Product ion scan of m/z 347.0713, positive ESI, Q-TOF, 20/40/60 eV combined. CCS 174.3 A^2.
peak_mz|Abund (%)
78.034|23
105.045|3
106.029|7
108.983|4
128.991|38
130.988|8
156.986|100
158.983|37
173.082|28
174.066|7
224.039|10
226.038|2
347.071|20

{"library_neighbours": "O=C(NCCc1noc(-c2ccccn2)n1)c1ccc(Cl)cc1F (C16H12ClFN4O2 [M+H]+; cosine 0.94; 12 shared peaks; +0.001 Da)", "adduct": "[M+H]+", "formula": "C16H12ClFN4O2", "fragments": "224.039 C10H8ClFN3+; 173.082 C9H9N4+; 156.986 C7H3ClFO+; 128.991 C6H3ClF+; 78.034 C5H4N+", "smiles": "O=C(NCCc1noc(-c2ccccn2)n1)c1cc(Cl)ccc1F"}
